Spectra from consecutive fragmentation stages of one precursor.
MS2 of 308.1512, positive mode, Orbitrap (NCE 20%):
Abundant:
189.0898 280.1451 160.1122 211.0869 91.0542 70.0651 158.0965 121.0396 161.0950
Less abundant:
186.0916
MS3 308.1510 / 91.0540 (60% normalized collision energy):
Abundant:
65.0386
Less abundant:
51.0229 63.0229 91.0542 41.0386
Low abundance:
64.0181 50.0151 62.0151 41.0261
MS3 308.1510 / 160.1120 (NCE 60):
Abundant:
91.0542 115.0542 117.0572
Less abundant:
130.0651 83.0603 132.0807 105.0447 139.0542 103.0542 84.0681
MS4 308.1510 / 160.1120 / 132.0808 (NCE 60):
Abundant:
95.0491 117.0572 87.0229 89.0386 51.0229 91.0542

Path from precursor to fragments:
C17H18N5O+, minus C10H11N5O gives C7H7+
C17H18N5O+, minus C6H4N4O gives C11H14N+, minus C2H4 gives C9H10N+
Q: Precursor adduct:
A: [M+H]+
Q: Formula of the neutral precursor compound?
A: C17H17N5O
Q: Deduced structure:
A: O=C(c1ccc2nnnn2c1)N1CCCC1Cc1ccccc1
